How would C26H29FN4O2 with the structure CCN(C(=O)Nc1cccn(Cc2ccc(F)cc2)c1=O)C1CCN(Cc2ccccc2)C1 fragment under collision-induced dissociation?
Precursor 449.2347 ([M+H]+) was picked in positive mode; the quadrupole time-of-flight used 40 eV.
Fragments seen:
205.171 100
109.045 78 C7H6F+
91.054 61 C7H7+
160.113 50
177.139 9 C11H17N2+
245.072 8 C13H10FN2O2+
Collision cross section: 215.9
